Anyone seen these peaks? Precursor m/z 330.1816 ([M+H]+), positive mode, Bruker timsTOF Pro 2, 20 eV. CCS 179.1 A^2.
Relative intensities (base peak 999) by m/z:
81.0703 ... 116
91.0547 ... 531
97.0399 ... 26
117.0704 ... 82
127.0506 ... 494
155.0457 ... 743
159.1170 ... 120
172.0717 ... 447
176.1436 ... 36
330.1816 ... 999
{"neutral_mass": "329.1739", "precursor_ion": "C18H24N3O3+", "fragments": "155.0457 C6H7N2O3+; 127.0506 C5H7N2O2+; 91.0547 C7H7+", "diagnostic_ions": "91.0547 = benzyl/tropylium", "formula": "C18H23N3O3", "rdbe": "9", "smiles": "Cc1noc(COCC(=O)NCC2(Cc3ccccc3)CCC2)n1"}
